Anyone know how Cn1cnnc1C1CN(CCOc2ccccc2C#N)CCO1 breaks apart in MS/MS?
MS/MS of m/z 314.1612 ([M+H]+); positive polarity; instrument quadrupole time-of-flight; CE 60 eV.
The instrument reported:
146.061: 1000
120.045: 745
85.053: 670
91.055: 634
84.056: 515
110.072: 436
102.034: 248
112.076: 223
112.051: 192
116.050: 161
117.058: 154
118.065: 135
119.050: 130
77.039: 126
84.081: 126
137.082: 104
98.060: 100
108.056: 83
96.056: 80
82.066: 71
CCS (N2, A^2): 167.2
